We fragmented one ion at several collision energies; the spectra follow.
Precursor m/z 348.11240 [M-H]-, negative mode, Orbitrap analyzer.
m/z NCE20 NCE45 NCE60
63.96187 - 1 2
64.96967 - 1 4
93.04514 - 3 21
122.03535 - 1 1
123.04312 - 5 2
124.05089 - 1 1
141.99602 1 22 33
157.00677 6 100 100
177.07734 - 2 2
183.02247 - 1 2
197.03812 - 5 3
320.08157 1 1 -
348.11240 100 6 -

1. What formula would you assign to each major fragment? 93.04514 C5H5N2-
2. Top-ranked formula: C15H19N5O3S
3. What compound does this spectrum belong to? N-[1-(3-ETHOXYPYRAZIN-2-YL)PYRROLIDIN-3-YL]PYRIDINE-3-SULFONAMIDE
4. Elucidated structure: CCOc1nccnc1N1CCC(NS(=O)(=O)c2cccnc2)C1
